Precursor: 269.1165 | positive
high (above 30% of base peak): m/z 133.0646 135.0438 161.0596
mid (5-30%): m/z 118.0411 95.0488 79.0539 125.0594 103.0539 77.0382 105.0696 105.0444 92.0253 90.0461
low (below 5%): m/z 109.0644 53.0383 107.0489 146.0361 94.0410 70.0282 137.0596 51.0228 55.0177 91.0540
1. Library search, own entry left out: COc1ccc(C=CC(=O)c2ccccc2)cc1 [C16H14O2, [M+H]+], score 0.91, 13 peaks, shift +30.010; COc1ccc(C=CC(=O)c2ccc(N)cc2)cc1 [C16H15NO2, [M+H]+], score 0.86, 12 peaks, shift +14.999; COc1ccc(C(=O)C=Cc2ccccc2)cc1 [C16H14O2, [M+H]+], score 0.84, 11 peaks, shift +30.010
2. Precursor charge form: [M+H]+
3. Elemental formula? C17H16O3
4. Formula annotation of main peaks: 161.0596 C10H9O2+; 135.0438 C8H7O2+; 133.0646 C9H9O+; 118.0411 C8H6O+; 103.0539 C8H7+; 95.0488 C6H7O+; 79.0539 C6H7+; 77.0382 C6H5+
5. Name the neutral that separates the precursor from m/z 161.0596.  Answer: C7H8O
6. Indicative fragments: 135.0438 = methylenedioxybenzyl or methoxybenzoyl; 77.0382 = phenyl
7. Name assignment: 4,4'-Dimethoxychalcone
8. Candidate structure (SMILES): COc1ccc(C=CC(=O)c2ccc(OC)cc2)cc1
9. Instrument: Orbitrap ID-X
10. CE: 60% (normalized)
